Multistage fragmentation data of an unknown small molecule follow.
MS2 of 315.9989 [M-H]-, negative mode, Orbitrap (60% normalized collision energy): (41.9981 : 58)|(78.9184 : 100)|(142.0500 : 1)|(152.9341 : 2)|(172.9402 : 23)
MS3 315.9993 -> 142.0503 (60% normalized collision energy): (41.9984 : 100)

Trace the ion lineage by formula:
C12H12BrFNO3- -(C6H4BrF)-> C6H8NO3-
- Anyone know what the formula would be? C12H13BrFNO3
- Can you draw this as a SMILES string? O=C(NC1(CO)CCOC1)c1ccc(Br)cc1F
